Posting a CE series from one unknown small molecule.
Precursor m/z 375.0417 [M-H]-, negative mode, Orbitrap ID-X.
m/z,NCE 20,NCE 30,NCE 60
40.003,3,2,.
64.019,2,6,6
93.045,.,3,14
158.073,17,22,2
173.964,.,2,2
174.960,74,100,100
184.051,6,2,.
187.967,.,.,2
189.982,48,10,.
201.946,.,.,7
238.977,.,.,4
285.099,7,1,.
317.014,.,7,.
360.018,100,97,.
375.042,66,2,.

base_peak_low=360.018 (C16H10Cl2N4O2-); base_peak_high=174.960 (C6H3Cl2NO-)
Question: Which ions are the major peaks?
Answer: 360.018 C16H10Cl2N4O2-, 189.982 C7H6Cl2NO-, 174.960 C6H3Cl2NO-, 158.073 C9H8N3-, 93.045 C5H5N2-
Question: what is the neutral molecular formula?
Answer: C17H14Cl2N4O2
Question: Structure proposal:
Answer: COc1c(Cl)cc(NC(=O)c2cnn(-c3ccccn3)c2C)cc1Cl
